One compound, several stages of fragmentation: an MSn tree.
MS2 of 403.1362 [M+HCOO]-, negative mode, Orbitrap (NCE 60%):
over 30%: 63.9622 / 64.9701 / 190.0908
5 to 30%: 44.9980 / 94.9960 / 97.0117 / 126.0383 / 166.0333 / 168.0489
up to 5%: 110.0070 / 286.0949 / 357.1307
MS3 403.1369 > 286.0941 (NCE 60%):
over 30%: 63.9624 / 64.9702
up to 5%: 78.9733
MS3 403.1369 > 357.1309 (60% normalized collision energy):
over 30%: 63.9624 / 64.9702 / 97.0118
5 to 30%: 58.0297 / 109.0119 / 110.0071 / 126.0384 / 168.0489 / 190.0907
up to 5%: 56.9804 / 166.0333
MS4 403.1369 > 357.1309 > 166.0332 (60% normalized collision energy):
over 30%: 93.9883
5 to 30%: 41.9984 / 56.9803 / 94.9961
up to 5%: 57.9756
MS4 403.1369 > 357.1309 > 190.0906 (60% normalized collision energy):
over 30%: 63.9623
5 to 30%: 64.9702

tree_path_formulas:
C17H27N2O5S2- -(C4H7NO3)-> C13H20NO2S2-
C17H27N2O5S2- -(CH2O2)-> C16H25N2O3S2- -(C8H17NO2S)-> C8H8NOS-
C17H27N2O5S2- -(CH2O2)-> C16H25N2O3S2- -(C8H9NOS)-> C8H16NO2S-
Elemental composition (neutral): C16H26N2O3S2
Structural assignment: CC(=O)NCCc1ccc(S(=O)(=O)NC2CCCCCCC2)s1
